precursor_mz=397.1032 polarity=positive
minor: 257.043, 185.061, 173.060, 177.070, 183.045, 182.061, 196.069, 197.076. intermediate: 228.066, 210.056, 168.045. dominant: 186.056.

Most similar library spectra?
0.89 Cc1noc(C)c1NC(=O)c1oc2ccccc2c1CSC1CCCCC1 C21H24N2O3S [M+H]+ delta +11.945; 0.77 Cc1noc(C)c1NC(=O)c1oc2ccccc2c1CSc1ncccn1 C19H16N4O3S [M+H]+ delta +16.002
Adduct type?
[M+H]+
Candidate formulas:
C21H17FN2O3S (+3.9 ppm), C9H23F2N6O3PS2 (-4.9 ppm), C26H17FOS (-6.3 ppm), C13H16ClF3N6O3 (+8.8 ppm), C12H25FO9S2 (+8.9 ppm); 206 CHNOPSFCl formulas within 10 ppm
Based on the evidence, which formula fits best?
C21H17FN2O3S
Precursor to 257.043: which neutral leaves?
C6H8N2O2
Which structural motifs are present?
amide, thioether, benzene ring, furan, aryl fluoride
Canonical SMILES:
Cc1noc(C)c1NC(=O)c1oc2ccccc2c1CSc1ccccc1F
Which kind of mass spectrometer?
Bruker timsTOF Pro 2
Collision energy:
40 eV
Collision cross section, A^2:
190.9
